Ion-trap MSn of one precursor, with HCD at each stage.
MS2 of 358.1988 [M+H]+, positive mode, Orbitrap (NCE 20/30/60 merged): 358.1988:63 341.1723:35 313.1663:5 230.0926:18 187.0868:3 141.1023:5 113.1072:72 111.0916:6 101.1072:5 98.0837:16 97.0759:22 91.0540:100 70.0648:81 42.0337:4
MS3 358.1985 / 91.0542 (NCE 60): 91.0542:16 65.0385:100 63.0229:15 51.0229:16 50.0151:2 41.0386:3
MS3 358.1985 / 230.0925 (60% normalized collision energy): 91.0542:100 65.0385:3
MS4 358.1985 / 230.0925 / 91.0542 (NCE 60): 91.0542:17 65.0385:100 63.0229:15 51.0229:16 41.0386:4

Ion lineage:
C17H24N7O2+, minus C10H17N7O2 gives C7H7+
Formula	C17H23N7O2
Smiles	CN1CCN(CC(=O)Nc2c(C(N)=O)nnn2Cc2ccccc2)CC1
